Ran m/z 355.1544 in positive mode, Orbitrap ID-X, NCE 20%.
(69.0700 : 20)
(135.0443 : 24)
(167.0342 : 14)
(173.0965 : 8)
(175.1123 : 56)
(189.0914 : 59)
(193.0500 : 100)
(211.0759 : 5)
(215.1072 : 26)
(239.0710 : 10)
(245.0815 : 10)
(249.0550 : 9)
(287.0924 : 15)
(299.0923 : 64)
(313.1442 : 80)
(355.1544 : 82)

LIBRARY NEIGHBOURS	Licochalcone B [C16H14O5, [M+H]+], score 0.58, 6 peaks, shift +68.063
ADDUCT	[M+H]+
NEUTRAL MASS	354.1467
FORMULA	C21H22O5
FRAGMENTS	313.1442 C19H21O4+, 299.0923 C17H15O5+, 193.0500 C10H9O4+
CLASS	Phenylpropanoids and polyketides > Linear 1,3-diarylpropanoids > Chalcones and dihydrochalcones
NP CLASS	Shikimates and Phenylpropanoids / Flavonoids / Chalcones
SMILES	COc1c(C=CC(=O)c2ccc(O)c(CC=C(C)C)c2)ccc(O)c1O
NAME	Licochalcone D
